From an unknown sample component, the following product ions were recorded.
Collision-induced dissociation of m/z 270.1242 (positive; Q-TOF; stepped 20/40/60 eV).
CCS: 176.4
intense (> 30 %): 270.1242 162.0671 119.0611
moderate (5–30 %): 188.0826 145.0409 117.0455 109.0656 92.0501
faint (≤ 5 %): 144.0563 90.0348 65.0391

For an [M+H]+ ion, the uncharged species has mass 270.1242 - 1.0073 = 269.1169 Da.
Within 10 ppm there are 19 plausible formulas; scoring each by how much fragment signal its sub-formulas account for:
C15H15N3O2 +1.8 ppm, 100%
C12H16FN3O3 -2.4 ppm, 90%
C8H12FN9O +7.6 ppm, 100%
Fragment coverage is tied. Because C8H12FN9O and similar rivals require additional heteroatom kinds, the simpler C15H15N3O2 is chosen (+1.8 ppm; RDBE 10).
Observed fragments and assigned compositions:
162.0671 C8H8N3O+, loss of C7H8O
145.0409 C8H5N2O+, loss of C7H11NO
119.0611 C7H7N2+, loss of C8H9NO2
117.0455 C7H5N2+, loss of C8H11NO2
109.0656 C7H9O+, loss of C8H7N3O
Best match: Cc1ccc(C(C)NC(=O)c2ccc3[nH]cnc3c2)o1 [C15H15N3O2]
